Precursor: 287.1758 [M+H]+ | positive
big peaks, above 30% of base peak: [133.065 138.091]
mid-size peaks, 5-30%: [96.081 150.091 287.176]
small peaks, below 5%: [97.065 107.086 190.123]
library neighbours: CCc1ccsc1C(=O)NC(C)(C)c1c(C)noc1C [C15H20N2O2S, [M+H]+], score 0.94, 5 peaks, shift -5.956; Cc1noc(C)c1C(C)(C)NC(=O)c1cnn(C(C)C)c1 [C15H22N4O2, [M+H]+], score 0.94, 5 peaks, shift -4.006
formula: C17H22N2O2
fragments: 150.091 C9H12NO+, 138.091 C8H12NO+, 133.065 C9H9O+, 96.081 C6H10N+
smiles: CCC(NC(=O)c1ccc(C)cc1C)c1c(C)noc1C
instrument: Orbitrap ID-X
collision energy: NCE 20
